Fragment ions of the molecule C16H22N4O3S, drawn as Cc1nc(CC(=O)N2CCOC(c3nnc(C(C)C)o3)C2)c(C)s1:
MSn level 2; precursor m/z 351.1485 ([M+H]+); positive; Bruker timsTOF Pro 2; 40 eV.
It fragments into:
	126.038 = 100
	154.033 = 82
	198.124 = 32
	85.011 = 28
	86.060 = 18
	169.098 = 10
	113.072 = 9
	127.087 = 7
	197.075 = 5
	128.082 = 5
	128.033 = 5
	72.044 = 5
	156.030 = 5
CCS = 178.4
